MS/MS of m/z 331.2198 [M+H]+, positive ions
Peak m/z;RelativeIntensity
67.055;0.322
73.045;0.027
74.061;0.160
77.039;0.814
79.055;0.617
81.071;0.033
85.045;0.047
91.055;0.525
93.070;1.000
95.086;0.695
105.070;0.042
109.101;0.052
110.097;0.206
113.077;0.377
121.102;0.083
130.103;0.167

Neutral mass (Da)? 330.2119
Empirical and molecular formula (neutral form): C17H28F2N2O2
What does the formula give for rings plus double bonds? 4
Detected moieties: urea
Enter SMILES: O=C(NCC1CCC(F)(F)CC1)NC1CCOC2(CCCC2)C1
Instrument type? Bruker timsTOF Pro 2
Collision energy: 60 eV
Collision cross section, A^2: 183.1
